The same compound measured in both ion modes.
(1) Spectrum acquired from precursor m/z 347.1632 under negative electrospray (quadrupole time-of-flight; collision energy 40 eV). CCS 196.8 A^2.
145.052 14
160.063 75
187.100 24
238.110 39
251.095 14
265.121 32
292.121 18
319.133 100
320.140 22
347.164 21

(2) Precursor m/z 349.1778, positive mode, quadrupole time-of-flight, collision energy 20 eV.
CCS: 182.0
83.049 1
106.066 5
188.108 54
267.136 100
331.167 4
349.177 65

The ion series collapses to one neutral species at 348.1705 from 347.1632 as [M-H]-; 348.1705 from 349.1778 as [M+H]+.
Question: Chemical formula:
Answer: C19H20N6O
Question: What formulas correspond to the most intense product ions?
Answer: from the [M+H]+ precursor, 331.167 C19H19N6+; 267.136 C14H15N6+; 188.108 C12H14NO+; 106.066 C7H8N+
Question: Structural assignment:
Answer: O=C(Nc1cccc(CNc2cncc(-n3cccn3)n2)c1)C1CCC1
